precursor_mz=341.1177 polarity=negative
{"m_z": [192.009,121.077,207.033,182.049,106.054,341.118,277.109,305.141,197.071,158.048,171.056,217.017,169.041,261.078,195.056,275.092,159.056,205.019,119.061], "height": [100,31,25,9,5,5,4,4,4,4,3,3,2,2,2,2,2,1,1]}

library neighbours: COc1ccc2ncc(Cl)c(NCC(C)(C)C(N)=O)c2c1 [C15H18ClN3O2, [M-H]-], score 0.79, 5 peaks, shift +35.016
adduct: [M-H]-
formula: C18H19ClN4O
fragments: 207.033 C10H8ClN2O-, 192.009 C9H5ClN2O-, 121.077 C7H9N2-
smiles: COc1ccc2ncc(Cl)c(N3CCC(c4ncc[nH]4)CC3)c2c1
instrument: Bruker timsTOF Pro 2
collision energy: 40 eV
ccs: 176.0
